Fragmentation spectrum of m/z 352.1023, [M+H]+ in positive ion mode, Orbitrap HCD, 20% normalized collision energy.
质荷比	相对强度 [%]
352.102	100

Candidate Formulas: C17H16ClF2N3O (+0.1 ppm), C18H14FN5S (-1.1 ppm), C7H14ClF4N9O (+1.2 ppm); 47 CHNOPSFCl formulas within 5 ppm
Formula: C18H14FN5S
